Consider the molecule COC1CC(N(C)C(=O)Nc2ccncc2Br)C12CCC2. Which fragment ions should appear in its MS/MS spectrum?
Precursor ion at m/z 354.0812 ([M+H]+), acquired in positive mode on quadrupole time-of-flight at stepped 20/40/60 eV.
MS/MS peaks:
<mz>354.082 198.951 182.118 173.956 172.972 156.139 150.092 125.097 122.097 120.032 102.056 95.087 94.066 93.071 91.056 77.040</mz>
<rel_int>0.984 1.000 0.082 0.056 0.053 0.588 0.053 0.179 0.100 0.052 0.105 0.097 0.056 0.253 0.224 0.196</rel_int>
CCS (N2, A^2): 177.2
